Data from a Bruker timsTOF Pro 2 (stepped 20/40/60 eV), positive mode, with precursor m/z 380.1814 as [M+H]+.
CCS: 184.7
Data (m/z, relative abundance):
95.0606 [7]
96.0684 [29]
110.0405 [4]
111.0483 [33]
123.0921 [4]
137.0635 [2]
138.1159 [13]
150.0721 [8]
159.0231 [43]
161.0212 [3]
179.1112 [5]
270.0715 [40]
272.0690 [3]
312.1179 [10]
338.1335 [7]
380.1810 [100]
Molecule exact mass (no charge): 379.1730. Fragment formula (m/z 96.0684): C5H8N2+. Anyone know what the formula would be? C19H26FN3O2S. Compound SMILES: Cc1nn(C(C)C)c(C)c1S(=O)(=O)N(c1ccccc1F)C1CCCC1.
